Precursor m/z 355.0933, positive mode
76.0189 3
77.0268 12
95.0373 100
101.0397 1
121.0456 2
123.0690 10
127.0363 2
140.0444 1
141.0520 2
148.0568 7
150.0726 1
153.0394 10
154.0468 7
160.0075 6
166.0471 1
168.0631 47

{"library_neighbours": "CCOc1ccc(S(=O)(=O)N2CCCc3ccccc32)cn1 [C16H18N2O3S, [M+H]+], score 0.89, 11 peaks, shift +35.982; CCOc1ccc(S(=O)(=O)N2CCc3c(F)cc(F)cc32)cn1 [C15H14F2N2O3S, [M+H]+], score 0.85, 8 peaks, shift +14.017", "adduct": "[M+H]+", "candidate_formulas": "C12H19ClF4O5 (+0.9 ppm), C16H16F2N2O3S (+3.0 ppm), C17H9F3N6 (+5.5 ppm), C18H15ClN4O2 (-6.6 ppm); 125 CHNOPSFCl formulas within 10 ppm", "formula": "C16H16F2N2O3S", "fragments": "168.0631 C9H8F2N+, 160.0075 C5H6NO3S+, 154.0468 C8H6F2N+", "groups": "aniline nitrogen, sulfonamide, benzene ring, pyridine, aryl fluoride", "smiles": "c1cc(S(=O)(=O)N2CCCc3cc(F)c(F)cc32)cnc1OCC", "instrument": "Bruker timsTOF Pro 2", "collision_energy": "60 eV", "ccs": "178.3"}
